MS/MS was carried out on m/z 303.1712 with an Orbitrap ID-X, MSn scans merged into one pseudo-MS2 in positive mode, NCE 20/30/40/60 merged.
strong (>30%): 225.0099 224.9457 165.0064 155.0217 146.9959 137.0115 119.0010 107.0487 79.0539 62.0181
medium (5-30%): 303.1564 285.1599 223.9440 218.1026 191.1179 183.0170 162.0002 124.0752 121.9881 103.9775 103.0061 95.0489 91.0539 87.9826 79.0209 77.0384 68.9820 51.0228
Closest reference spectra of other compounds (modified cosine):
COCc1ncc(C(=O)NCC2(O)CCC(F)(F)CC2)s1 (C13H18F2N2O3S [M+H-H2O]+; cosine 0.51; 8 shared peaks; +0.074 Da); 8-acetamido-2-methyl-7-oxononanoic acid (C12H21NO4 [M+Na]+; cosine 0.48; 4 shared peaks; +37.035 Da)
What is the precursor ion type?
[M+H]+
Neutral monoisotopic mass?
302.1630
What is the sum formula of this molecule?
C17H22N2O3
Substructures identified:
alcohol, urea, benzene ring, furan
Structural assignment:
O=C(NCCCc1ccccc1)NCCC(O)c1ccoc1
